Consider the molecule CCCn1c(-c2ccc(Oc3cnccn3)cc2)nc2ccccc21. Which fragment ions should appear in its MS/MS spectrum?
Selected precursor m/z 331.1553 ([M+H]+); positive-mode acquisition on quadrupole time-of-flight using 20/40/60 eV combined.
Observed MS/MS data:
MID-SIZE PEAKS	92.050,193.077 [C13H9N2+],194.084 [C13H10N2+],220.088,234.103,289.109 [C17H13N4O+]
BIG PEAKS	261.114 [C16H13N4+],331.156 [C20H19N4O+]
CCS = 183.6
